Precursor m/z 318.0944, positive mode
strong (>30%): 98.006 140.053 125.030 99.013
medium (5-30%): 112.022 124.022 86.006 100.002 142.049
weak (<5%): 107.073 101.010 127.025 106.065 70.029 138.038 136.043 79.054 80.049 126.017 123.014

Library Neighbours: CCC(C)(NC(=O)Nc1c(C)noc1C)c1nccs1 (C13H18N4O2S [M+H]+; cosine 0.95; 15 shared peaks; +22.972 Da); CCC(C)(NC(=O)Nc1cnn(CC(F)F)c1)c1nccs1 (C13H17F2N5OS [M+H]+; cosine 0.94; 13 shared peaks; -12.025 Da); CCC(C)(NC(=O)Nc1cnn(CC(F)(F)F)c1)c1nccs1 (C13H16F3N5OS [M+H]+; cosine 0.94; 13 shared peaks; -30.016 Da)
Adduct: [M+H]+
Candidate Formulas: C10H13F2N7OS (+0.3 ppm), C12H19N3O3S2 (+1.1 ppm), C11H21ClFNO4S (+2.3 ppm), C10H10F3N7O2 (+7.3 ppm); 58 CHNOPSFCl formulas within 10 ppm
Formula: C12H19N3O3S2
Smiles: CCC(C)(NC(=O)N1CCS(=O)(=O)CC1)c1nccs1
Name: 1,1-dioxo-N-[2-(1,3-thiazol-2-yl)butan-2-yl]-1lambda6-thiomorpholine-4-carboxamide
Instrument: Bruker timsTOF Pro 2
Collision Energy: 60 eV
Ccs: 165.6
